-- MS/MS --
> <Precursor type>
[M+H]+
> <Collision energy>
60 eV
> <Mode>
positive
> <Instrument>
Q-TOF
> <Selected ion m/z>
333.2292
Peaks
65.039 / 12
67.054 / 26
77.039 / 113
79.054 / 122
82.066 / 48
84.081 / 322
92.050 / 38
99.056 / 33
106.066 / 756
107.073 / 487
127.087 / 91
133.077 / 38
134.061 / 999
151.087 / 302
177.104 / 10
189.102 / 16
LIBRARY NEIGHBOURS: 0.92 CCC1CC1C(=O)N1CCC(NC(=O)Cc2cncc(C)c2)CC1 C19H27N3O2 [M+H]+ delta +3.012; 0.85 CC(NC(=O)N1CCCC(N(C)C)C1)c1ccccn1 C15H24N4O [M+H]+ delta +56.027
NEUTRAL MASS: 332.2212
CANDIDATE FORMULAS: C18H28N4O2 (+2.1 ppm), C17H33ClN2O2 (-3.4 ppm), C17H32O6 (+6.1 ppm), C11H25FN10O (+6.7 ppm); 14 CHNOPSFCl formulas within 10 ppm
FORMULA: C18H28N4O2
FRAGMENTS: 151.087 C8H11N2O+, 134.061 C8H8NO+, 107.073 C7H9N+, 106.066 C7H8N+, 84.081 C5H10N+
SMILES: Cc1ccc(CC(=O)NC2CCN(C(=O)NC(C)(C)C)CC2)cn1
